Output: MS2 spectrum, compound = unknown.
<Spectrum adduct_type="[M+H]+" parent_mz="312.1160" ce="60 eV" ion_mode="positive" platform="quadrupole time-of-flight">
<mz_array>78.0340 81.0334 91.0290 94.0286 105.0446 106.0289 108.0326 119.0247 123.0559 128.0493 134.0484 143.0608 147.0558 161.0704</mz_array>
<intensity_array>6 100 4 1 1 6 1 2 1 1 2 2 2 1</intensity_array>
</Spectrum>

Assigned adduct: [M+H]+. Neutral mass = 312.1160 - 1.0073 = 311.1087 Da.
Mass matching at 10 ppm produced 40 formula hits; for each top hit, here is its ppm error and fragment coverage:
C14H15F2N3O3 +1.9 ppm, 100%
C20H13N3O +9.2 ppm, 100%
C13H17N3O6 -9.7 ppm, 100%
On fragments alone C14H15F2N3O3 and C20H13N3O are a draw. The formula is C14H15F2N3O3 (+1.9 ppm, RDBE 8).
Fragment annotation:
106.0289 C6H4NO+, loss of C8H12F2N2O2
91.0290 C5H3N2+, loss of C9H13F2NO3
81.0334 C5H5O+, loss of C9H11F2N3O2
78.0340 C5H4N+, loss of C9H12F2N2O3
We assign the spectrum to 1-[6-(2,2-difluoroethoxy)pyridin-2-yl]-3-[(furan-2-yl)methyl]-3-methylurea, formula C14H15F2N3O3, SMILES CN(Cc1ccco1)C(=O)Nc1cccc(OCC(F)F)n1.
